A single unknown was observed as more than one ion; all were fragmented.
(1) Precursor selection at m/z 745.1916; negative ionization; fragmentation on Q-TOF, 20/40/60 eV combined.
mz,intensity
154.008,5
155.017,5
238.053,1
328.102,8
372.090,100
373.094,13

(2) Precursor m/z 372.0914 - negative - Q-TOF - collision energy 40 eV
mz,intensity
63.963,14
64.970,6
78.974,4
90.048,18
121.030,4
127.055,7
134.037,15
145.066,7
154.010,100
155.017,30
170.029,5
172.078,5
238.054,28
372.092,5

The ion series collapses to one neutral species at 373.0994 from 745.1916 as [2M-H]-, 373.0987 from 372.0914 as [M-H]-.
formula	C19H19NO5S
fragments	from the [2M-H]- precursor, 372.090 C19H18NO5S-, 328.102 C18H18NO3S-, 155.017 C7H7O2S-, 154.008 C7H6O2S-
smiles	O=C(O)c1cccc(CS(=O)(=O)N2CCC3(C2)OCc2ccccc23)c1
